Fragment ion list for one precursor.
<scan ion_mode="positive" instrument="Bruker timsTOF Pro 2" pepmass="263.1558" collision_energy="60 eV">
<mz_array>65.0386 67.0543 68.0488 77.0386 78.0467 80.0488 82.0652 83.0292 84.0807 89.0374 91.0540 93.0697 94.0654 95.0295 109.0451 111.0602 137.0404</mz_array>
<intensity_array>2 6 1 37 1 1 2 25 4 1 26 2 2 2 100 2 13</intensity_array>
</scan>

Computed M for [M+H]+: 263.1558 - 1.0073 = 262.1485
Considering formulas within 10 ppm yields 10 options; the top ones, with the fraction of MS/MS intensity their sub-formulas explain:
C15H19FN2O +1.5 ppm, 100%
C18H18N2 +5.8 ppm, 43%
C15H22N2S -7.0 ppm, 43%
C8H16F2N8 +7.3 ppm, 94%
Assigning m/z 137.0404 as C8H6FO+ works for C15H19FN2O; the same peak has no subformula in C8H16F2N8.
Top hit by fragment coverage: C15H19FN2O [+1.5 ppm, RDBE 7]
With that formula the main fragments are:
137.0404 C8H6FO+, loss of C7H14N2
109.0451 C7H6F+, loss of C8H14N2O; fluorobenzyl
91.0540 C7H7+, loss of C8H13FN2O
84.0807 C5H10N+, loss of C10H10FNO; tetrahydropyridinium (piperidine type)
77.0386 C6H5+, loss of C9H15FN2O; phenyl
67.0543 C5H7+, loss of C10H13FN2O
Formula C15H19FN2O - structure Cc1ccc(F)cc1C(=O)NC1CC2CCC(C1)N2.
